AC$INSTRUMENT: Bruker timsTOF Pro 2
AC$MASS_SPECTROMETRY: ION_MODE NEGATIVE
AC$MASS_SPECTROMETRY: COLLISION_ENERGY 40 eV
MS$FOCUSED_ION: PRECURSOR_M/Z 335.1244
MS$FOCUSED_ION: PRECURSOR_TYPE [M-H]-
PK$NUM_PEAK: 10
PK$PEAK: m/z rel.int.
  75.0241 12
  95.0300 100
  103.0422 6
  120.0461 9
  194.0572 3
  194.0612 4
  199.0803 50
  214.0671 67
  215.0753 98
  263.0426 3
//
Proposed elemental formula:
C17H21FN2O2S
Proposed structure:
CCN(CC)S(=O)(=O)c1ccc(NCc2ccccc2F)cc1
